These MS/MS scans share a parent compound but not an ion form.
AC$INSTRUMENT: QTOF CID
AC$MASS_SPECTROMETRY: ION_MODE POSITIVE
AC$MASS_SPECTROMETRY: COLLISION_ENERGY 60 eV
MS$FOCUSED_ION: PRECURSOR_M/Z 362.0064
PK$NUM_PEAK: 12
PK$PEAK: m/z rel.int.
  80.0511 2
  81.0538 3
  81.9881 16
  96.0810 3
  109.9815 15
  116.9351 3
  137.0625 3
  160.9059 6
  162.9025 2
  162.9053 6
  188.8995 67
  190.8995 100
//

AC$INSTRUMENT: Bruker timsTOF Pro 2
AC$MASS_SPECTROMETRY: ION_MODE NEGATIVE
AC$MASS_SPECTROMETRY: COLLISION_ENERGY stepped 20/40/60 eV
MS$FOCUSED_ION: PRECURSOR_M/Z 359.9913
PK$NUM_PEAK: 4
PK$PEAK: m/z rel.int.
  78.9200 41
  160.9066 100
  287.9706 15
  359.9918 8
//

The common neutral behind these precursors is 360.9991 from 362.0064 as [M+H]+; 360.9986 from 359.9913 as [M-H]-.
What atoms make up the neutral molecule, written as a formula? C13H16BrNO4S. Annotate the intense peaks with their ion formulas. from the [M+H]+ precursor, 188.8995 C5H2BrOS+; 160.9059 C4H2BrS+; 109.9815 C5H2OS+; 96.0810 C6H10N+; 81.9881 C4H2S+. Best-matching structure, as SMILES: O=C(O)CCN(CC1CCCO1)C(=O)c1sccc1Br.
